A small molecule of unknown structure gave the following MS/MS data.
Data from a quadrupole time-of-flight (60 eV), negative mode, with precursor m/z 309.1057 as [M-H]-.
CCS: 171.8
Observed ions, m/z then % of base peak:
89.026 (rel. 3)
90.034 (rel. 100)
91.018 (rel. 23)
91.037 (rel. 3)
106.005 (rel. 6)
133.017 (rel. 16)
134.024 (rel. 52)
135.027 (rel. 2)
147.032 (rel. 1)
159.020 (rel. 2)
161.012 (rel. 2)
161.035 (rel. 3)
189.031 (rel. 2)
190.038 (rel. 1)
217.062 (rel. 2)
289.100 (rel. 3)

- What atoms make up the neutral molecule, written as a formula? C15H16F2N2O3
- Canonical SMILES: O=C(NCC1CCC(F)(F)CC1)c1cccc2oc(=O)[nH]c12
